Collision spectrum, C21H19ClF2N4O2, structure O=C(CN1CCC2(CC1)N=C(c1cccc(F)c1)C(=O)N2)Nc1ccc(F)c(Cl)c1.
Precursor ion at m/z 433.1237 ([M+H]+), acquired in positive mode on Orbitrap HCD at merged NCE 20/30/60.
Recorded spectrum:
mz:
433.1242; 158.0168; 191.0980; 260.1196; 215.0384; 219.0931; 70.0650; 202.0664
norm. int.:
100; 96; 65; 44; 44; 35; 29; 17
